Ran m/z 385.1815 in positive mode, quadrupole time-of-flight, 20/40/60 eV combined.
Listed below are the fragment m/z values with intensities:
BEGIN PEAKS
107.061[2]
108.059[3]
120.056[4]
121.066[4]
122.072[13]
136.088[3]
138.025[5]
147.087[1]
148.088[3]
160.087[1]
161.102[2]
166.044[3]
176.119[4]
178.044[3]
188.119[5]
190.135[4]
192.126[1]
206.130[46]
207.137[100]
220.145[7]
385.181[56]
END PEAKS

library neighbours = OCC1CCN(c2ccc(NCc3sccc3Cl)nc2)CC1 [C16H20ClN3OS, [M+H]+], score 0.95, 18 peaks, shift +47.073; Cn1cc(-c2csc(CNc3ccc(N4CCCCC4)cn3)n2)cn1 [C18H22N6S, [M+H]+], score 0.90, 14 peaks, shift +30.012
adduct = [M+H]+
formula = C19H24N6OS
fragments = 220.145 C12H18N3O+, 206.130 C11H16N3O+, 190.135 C11H16N3+, 188.119 C11H14N3+, 178.044 C8H8N3S+, 176.119 C10H14N3+, 122.072 C6H8N3+, 120.056 C6H6N3+
smiles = Cn1cc(-c2csc(CNc3ccc(N4CCC(CO)CC4)cn3)n2)cn1
